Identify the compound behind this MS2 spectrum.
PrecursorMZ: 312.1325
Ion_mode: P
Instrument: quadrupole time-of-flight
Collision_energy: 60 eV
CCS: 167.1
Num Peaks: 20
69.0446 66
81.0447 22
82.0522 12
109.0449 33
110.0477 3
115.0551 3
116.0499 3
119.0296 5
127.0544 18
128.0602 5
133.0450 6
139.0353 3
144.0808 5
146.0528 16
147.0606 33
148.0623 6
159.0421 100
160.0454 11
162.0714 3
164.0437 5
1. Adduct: [M+H]+
2. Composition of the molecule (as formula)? C15H16F3N3O
3. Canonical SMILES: n1ccn(CC(=O)NC(C)Cc2ccccc2C(F)(F)F)c1
